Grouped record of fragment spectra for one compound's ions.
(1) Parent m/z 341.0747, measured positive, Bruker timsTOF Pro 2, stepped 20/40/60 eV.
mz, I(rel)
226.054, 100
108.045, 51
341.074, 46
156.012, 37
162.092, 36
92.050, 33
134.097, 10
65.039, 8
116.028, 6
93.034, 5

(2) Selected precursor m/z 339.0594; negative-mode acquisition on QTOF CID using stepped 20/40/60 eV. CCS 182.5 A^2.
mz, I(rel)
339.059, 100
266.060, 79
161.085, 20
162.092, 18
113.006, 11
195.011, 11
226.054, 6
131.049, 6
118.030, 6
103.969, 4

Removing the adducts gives 340.0674 from 341.0747 as [M+H]+; 340.0667 from 339.0594 as [M-H]-.
Q: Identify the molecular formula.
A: C13H16N4O3S2
Q: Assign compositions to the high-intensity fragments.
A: from the [M-H]- precursor, 226.054 C10H12NO3S-, 195.011 C9H7O3S-, 162.092 C10H12NO-, 131.049 C9H7O-, 113.006 C5H5OS-
Q: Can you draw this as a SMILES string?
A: Cc1nnc(NS(=O)(=O)c2ccc(NC(=O)C(C)C)cc2)s1
